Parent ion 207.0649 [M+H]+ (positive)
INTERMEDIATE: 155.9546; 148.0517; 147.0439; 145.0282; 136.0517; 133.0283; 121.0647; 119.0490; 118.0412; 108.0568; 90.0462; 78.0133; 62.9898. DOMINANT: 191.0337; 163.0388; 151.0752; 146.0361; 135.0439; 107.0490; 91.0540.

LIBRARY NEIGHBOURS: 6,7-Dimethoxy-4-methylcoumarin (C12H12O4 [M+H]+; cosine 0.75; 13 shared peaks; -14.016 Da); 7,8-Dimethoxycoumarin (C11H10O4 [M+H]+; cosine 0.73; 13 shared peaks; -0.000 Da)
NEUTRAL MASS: 206.0579
FORMULA: C11H10O4
CLASS: Phenylpropanoids and polyketides > Coumarins and derivatives
NP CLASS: Shikimates and Phenylpropanoids / Coumarins
SMILES: COc1cc2ccc(=O)oc2cc1OC
NAME: Scoparone
REPORTED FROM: Artemisia capillaris, Artemisia scoparia and 74 more
INSTRUMENT: Orbitrap ID-X
COLLISION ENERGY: NCE 60
